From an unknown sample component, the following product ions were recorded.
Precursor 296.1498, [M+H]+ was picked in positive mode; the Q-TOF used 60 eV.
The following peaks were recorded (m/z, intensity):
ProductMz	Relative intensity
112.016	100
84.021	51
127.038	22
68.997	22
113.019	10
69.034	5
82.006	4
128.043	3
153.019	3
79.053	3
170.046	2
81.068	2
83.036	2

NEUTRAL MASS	295.1420
PRECURSOR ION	C15H22NO5+
FRAGMENTS	127.038 C6H7O3+, 112.016 C5H4O3+, 84.021 C4H4O2+, 82.006 C4H2O2+, 69.034 C4H5O+
FORMULA	C15H21NO5
RDBE	6
GROUPS	amide, methoxy
SMILES	COc1coc(C(=O)NCC2CC(C)OC(C)C2)cc1=O
